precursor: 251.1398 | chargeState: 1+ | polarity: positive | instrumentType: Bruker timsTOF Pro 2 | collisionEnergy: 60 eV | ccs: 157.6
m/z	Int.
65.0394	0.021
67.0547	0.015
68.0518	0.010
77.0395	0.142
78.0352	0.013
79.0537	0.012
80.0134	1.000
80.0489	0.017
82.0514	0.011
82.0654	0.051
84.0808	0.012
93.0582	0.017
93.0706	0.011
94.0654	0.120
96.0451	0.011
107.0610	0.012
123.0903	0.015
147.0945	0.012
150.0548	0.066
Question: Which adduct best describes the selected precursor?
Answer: [M+H]+
Question: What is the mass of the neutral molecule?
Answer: 250.1317
Question: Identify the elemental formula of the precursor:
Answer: C13H19N2O3+
Question: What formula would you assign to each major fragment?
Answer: 150.0548 C8H8NO2+; 94.0654 C6H8N+; 80.0134 C4H2NO+
Question: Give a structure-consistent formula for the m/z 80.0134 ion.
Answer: C4H2NO+
Question: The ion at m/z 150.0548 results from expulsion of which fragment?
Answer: C5H11NO
Question: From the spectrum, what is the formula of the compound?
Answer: C13H18N2O3
Question: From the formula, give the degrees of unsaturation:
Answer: 6
Question: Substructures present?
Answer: amide; alcohol; pyrrolidine
Question: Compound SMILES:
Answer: CC1(O)CCN(C(=O)c2onc3c2CCCC3)C1
Question: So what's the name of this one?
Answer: 3-methyl-1-(4,5,6,7-tetrahydro-2,1-benzoxazole-3-carbonyl)pyrrolidin-3-ol
